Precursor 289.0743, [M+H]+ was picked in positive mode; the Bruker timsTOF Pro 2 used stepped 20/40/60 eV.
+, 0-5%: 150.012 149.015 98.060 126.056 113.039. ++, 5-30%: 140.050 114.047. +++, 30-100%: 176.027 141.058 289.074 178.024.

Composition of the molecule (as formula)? C15H13ClN2O2
Resolved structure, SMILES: CC1CC(=O)N(Cc2ccc(Cl)c3cccnc23)C1=O
